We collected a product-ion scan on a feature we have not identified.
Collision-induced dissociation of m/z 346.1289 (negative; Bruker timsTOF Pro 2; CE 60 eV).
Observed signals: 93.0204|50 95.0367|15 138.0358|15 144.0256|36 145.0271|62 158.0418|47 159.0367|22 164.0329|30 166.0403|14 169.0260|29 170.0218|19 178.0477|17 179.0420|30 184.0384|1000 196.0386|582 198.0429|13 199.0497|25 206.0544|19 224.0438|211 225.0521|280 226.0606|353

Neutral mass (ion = [M-H]-): 346.1289 + 1.0073 = 347.1362 Da.
67 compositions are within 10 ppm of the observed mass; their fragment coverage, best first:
C17H16F3N5 +1.1 ppm, 99%
C14H17F4N5O -2.2 ppm, 98%
C12H22N5O5P +0.9 ppm, 95%
C14H17N7O4 +5.7 ppm, 95%
C14H23ClFN5S +4.3 ppm, 94%
Selected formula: C17H16F3N5 (error +1.1 ppm, RDBE 11).
Explained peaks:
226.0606 C10H7F3N3-, loss of C7H8N2
224.0438 C10H5F3N3-, loss of C7H10N2
184.0384 C9H5F3N-, loss of C8H10N4
164.0329 C9H4F2N-, loss of C8H11FN4
145.0271 C7H4F3-, loss of C10H11N5
93.0204 C3HN4-, loss of C14H14F3N
Structure: Cc1ncccc1CNC(c1cccc(C(F)(F)F)c1)c1nnc[nH]1 (C17H16F3N5).
